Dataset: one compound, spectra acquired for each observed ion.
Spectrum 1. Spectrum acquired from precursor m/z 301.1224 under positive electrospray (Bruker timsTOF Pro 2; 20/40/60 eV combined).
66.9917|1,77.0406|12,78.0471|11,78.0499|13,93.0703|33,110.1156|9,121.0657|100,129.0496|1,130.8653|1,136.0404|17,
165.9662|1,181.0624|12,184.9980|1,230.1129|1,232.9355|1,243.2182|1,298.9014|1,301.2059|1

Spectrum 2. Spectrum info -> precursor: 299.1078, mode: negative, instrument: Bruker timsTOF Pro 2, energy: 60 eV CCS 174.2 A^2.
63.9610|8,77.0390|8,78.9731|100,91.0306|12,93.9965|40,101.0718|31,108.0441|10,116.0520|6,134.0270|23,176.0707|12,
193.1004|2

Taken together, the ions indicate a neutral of 300.1151 from 301.1224 as [M+H]+, 300.1151 from 299.1078 as [M-H]-.
{"formula": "C13H20N2O4S", "fragments": "from the [M+H]+ precursor, 136.0404 C7H6NO2+; 121.0657 C8H9O+; 93.0703 C7H9+; 78.0471 C6H6+", "smiles": "CC(C)(NS(C)(=O)=O)C(=O)NC1CCCc2occc21"}
